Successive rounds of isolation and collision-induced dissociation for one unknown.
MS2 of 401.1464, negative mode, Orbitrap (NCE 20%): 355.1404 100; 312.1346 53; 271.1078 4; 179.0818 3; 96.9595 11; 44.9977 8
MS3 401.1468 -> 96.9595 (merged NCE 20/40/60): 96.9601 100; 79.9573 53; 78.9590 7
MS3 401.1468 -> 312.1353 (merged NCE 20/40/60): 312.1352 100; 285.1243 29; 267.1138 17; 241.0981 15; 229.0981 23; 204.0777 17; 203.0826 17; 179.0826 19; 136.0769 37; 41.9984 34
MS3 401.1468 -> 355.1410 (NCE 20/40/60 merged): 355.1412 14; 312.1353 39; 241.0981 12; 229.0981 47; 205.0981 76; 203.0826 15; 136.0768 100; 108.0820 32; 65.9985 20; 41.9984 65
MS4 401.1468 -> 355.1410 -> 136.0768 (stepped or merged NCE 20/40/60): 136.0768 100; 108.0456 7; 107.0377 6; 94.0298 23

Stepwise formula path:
C19H21N4O6- -(C2H3NO3)-> C17H18N3O3-
C19H21N4O6- -(CH2O2)-> C18H19N4O4- -(C10H9N3O3)-> C8H10NO-
How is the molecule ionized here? [M+HCOO]-
Composition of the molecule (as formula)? C18H20N4O4
Structure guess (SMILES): CC(C)c1cc(C(=O)N2CC3CC2C3c2ocnc2C(N)=O)cc(=O)[nH]1
